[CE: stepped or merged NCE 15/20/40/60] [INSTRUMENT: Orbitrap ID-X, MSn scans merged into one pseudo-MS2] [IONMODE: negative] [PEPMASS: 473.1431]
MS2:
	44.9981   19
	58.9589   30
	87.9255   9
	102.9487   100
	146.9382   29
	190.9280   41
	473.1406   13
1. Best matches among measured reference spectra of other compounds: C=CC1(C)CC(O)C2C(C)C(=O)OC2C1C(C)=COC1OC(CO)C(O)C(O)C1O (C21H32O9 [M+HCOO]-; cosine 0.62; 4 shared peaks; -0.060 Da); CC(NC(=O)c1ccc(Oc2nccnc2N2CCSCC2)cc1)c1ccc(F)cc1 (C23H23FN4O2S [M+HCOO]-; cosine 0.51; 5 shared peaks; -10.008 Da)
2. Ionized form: [M+Cl]-
3. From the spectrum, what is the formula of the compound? C20H27FN4O4S
4. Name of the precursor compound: 3-[2-(4-FLUOROBENZENESULFONYL)ETHYL]-N-[3-(3-METHYLPIPERIDIN-1-YL)PROPYL]-1,2,4-OXADIAZOLE-5-CARBOXAMIDE
5. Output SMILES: CC1CCCN(CCCNC(=O)c2nc(CCS(=O)(=O)c3ccc(F)cc3)no2)C1
